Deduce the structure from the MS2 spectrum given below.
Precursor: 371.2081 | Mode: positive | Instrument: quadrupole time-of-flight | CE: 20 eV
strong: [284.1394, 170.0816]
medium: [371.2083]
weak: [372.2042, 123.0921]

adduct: [M+H]+
formula: C20H26N4O3
smiles: N#Cc1ccc(CN2CCN(C(=O)CCC(=O)N3CCOCC3)CC2)cc1
